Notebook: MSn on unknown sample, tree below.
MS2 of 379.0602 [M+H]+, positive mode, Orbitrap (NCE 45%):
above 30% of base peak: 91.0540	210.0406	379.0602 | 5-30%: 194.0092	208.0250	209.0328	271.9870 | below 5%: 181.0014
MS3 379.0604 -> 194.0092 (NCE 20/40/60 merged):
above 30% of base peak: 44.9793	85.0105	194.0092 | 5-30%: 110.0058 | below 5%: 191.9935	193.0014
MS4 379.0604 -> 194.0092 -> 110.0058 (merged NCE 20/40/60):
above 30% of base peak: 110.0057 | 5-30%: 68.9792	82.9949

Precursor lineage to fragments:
C17H19N2O2S3+ -(C8H11NO2S)-> C9H8NS2+ -(C4H4S)-> C5H4NS+
What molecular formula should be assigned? C17H18N2O2S3. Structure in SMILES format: c1(-c2csc(S(=O)(=O)NCc3ccccc3)c2)nc(C(C)C)cs1. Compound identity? N-BENZYL-4-[4-(PROPAN-2-YL)-1,3-THIAZOL-2-YL]THIOPHENE-2-SULFONAMIDE.
